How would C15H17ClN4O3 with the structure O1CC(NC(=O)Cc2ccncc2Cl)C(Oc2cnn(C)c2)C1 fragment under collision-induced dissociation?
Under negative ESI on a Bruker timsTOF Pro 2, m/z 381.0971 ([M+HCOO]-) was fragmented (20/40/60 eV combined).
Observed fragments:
m/e	Intensity
97.040	4.7
126.012	65.0
207.032	6.6
237.040	2.1
237.046	3.8
335.092	100.0
